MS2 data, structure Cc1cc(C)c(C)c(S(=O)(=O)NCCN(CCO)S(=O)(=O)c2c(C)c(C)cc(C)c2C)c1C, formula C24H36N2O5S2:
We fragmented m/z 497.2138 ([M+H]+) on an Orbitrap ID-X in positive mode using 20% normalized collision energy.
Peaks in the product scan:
    74.0601/100 [C3H8NO+]
    149.0381/57 [C4H9N2O2S+]
    283.1477/33 [C14H23N2O2S+]
    151.1120/32
    181.0685/25 [C10H13OS+]
    133.1014/18 [C10H13+]
    497.2137/14 [C24H37N2O5S2+]
    240.1056/11 [C12H18NO2S+]
    228.9952/9
    363.1046/8 [C14H23N2O5S2+]
    210.0951/6 [C11H16NOS+]
    56.0495/5 [C3H6N+]
